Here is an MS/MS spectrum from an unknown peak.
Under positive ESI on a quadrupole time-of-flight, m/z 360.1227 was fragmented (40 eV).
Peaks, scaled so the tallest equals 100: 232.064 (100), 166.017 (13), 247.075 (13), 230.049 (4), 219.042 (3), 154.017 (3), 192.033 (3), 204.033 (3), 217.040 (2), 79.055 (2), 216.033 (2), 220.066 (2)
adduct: [M+H]+
precursor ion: C17H19ClN5O2+
fragments: 247.075 C12H12ClN4+; 232.064 C12H11ClN3+; 230.049 C12H9ClN3+; 166.017 C7H5ClN3+; 154.017 C6H5ClN3+
formula: C17H18ClN5O2
smiles: N#Cc1cnc(N2CCCC(O)(Cc3nc(C4CC4)no3)C2)c(Cl)c1
name: 5-chloro-6-{3-[(3-cyclopropyl-1,2,4-oxadiazol-5-yl)methyl]-3-hydroxypiperidin-1-yl}pyridine-3-carbonitrile
